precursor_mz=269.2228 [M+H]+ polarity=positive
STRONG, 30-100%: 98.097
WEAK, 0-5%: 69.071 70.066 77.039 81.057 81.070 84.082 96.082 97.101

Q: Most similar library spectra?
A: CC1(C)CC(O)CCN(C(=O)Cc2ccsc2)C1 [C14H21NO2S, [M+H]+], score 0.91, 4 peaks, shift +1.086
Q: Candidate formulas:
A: C15H28N2O2 (+1.7 ppm), C8H25FN8O (+7.4 ppm)
Q: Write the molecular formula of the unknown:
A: C15H28N2O2
Q: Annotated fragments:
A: 98.097 C6H12N+
Q: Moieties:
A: amide; primary amine; piperidine
Q: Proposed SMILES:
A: CC1CCCCC1OCC(=O)N1CCC(N)CC1C
Q: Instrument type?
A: Bruker timsTOF Pro 2
Q: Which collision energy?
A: 60 eV
Q: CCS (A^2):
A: 169.6
